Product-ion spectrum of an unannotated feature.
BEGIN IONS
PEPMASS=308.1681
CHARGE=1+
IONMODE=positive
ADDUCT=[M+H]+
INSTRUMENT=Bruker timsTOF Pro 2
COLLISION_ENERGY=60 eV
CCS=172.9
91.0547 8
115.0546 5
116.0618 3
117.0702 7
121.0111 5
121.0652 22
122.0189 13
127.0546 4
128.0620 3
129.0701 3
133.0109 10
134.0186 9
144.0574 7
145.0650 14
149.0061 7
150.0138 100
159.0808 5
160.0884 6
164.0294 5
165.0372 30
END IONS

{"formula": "C17H25NO2S", "rdbe": "6", "groups": "alcohol, methoxy, secondary amine, thioether, benzene ring", "smiles": "COc1ccc2c(c1)C(NCC1(CCO)CC1)CCCS2", "name": "2-(1-{[(7-methoxy-2,3,4,5-tetrahydro-1-benzothiepin-5-yl)amino]methyl}cyclopropyl)ethan-1-ol"}
